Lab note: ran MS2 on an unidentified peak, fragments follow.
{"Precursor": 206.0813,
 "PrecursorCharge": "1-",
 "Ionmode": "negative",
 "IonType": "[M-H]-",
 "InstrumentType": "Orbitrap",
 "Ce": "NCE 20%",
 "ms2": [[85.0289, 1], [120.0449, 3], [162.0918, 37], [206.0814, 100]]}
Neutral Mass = 207.0895
Precursor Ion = C11H12NO3-
Fragments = 162.0918 C10H12NO-
Neutral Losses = CO2 (carbon dioxide) to 162.0918
Formula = C11H13NO3
Rdbe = 6
Groups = carboxylic acid, amide, benzene ring
Smiles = CC(C)(NC(=O)c1ccccc1)C(=O)O
Name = N-benzoyl-2-methylalanine
